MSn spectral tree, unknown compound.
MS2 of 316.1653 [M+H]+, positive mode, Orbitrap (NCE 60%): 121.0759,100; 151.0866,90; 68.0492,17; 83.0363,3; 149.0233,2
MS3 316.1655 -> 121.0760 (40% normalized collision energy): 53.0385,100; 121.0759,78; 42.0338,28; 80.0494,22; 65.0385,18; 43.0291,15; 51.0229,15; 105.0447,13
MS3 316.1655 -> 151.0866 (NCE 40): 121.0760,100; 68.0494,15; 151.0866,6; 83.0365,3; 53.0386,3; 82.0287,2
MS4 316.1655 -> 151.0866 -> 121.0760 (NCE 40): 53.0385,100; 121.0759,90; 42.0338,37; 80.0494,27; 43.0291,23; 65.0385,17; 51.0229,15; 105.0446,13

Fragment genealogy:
C17H22N3O3+ -(C10H13NO3)-> C7H9N2+
C17H22N3O3+ -(C9H11NO2)-> C8H11N2O+ -(CH2O)-> C7H9N2+
FORMULA	C17H21N3O3
SMILES	Cc1ccccc1OCC(=O)NCc1nn(C)c2c1COCC2
